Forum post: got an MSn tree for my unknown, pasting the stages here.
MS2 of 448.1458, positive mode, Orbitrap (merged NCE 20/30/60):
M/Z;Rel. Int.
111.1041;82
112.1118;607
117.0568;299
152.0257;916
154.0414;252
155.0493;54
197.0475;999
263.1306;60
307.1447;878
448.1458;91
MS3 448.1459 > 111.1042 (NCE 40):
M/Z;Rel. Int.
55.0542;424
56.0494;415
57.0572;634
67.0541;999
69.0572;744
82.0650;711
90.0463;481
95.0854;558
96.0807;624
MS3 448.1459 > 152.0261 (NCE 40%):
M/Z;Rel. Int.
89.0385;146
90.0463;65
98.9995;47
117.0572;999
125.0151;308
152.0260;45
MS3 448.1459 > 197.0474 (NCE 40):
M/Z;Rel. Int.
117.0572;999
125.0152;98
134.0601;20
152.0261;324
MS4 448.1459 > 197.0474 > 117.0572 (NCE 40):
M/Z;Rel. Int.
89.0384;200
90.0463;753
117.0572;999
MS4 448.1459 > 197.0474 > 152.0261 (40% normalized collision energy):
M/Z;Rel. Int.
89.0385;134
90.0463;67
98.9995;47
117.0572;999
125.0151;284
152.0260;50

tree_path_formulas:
C22H27ClN3O3S+ -(C15H14ClN2O3S)-> C7H13N+
C22H27ClN3O3S+ -(C14H20N2O3S)-> C8H7ClN+
C22H27ClN3O3S+ -(C13H17NO2S)-> C9H10ClN2O+ -(CH3ClNO)-> C8H7N+
C22H27ClN3O3S+ -(C13H17NO2S)-> C9H10ClN2O+ -(CH3NO)-> C8H7ClN+
- Adduct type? [M+H]+
- Molecular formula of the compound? C22H26ClN3O3S
- Ontology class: Benzenoids > Benzene and substituted derivatives > Sulfanilides
- Assigned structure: N(CC(=O)NN=C1CCCCCC1)(c1ccc(Cl)cc1C)S(=O)(=O)c1ccccc1
- Which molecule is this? N-(4-chloro-2-methylphenyl)-N-[2-(2-cycloheptylidenehydrazino)-2-oxoethyl]benzenesulfonamide
